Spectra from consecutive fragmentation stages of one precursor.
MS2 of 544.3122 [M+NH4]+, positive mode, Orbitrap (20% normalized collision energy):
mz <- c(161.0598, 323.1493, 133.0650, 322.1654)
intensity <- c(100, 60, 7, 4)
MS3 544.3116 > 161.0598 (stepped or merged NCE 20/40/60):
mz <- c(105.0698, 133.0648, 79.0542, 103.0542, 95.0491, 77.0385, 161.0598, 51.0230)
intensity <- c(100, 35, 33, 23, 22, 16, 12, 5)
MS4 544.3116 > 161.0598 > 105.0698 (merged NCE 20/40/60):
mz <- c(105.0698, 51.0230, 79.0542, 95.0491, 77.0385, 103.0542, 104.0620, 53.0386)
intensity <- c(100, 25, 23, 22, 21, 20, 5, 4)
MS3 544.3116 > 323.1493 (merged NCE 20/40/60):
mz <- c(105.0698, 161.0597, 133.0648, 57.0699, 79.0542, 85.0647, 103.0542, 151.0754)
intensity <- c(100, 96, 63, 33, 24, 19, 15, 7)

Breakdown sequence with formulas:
C27H46NO10+ -(C17H37NO8)-> C10H9O2+ -(C2O2)-> C8H9+
C27H46NO10+ -(C10H23NO4)-> C17H23O6+
Q: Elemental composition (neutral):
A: C27H42O10
Q: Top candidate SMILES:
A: CC(=O)OC1CC2C(COC(=O)CC(C)C)=COC(OC(=O)CC(C)C)C2C1(O)COC(=O)CC(C)C
